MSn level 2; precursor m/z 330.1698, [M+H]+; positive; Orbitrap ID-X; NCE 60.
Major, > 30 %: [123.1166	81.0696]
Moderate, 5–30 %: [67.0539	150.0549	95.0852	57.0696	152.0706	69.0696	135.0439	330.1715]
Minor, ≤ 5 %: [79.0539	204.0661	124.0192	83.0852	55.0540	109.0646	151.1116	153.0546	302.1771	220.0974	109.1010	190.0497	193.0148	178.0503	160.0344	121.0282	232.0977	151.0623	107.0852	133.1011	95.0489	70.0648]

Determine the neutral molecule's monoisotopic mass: 329.1627
Neutral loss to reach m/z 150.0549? C11H16O2
Elemental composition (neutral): C19H23NO4
Resolved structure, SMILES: CC12CCC(C(=O)Nc3ccc4c(c3)OCCO4)(CC1=O)C2(C)C
Title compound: N-(2,3-DIHYDRO-1,4-BENZODIOXIN-6-YL)-4,7,7-TRIMETHYL-3-OXOBICYCLO[2.2.1]HEPTANE-1-CARBOXAMIDE
